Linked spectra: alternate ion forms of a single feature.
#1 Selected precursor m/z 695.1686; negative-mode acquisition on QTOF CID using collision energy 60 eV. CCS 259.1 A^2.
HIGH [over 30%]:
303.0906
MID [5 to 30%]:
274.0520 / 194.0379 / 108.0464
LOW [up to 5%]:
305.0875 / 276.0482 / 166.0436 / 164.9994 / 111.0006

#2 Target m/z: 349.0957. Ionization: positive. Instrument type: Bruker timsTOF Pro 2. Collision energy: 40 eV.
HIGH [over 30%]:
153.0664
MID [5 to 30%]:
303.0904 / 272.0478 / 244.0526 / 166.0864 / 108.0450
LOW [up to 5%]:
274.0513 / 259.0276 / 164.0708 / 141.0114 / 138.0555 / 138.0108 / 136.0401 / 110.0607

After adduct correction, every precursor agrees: 348.0879 from 695.1686 as [2M-H]-, 348.0884 from 349.0957 as [M+H]+.
Question: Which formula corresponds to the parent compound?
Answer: C17H17ClN2O4
Question: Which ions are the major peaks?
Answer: from the [M+H]+ precursor, 303.0904 C16H16ClN2O2+; 272.0478 C15H11ClNO2+; 153.0664 C7H9N2O2+; 141.0114 C7H6ClO+; 108.0450 C6H6NO+
Question: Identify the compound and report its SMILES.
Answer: CCC(NC(=O)c1ccc(=O)n(C)c1)(C(=O)O)c1ccc(Cl)cc1
Question: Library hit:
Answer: 2-(4-chlorophenyl)-2-[(1-methyl-6-oxo-1,6-dihydropyridin-3-yl)formamido]butanoic acid
